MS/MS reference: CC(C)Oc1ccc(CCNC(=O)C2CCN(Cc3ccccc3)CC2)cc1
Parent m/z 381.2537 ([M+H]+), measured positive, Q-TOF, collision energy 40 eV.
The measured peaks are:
    82.065   4 C5H8N+
    91.055   100 C7H7+
    112.076   3 C6H10NO+
    121.065   11 C8H9O+
    163.112   3 C11H15O+
    172.113   2 C12H14N+
    174.128   17 C12H16N+
    202.123   92 C13H16NO+
    381.254   4 C24H33N2O2+
CCS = 193.6
